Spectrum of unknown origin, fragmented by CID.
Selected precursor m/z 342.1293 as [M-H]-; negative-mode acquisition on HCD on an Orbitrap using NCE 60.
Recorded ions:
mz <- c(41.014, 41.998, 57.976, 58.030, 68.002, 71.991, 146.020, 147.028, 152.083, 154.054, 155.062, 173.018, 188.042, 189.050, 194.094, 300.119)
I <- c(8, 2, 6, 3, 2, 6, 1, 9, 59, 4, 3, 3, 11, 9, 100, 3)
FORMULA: C18H21N3O2S
SMILES: CC(=O)N1CCC(C(=O)Nc2nc(-c3ccccc3C)cs2)CC1
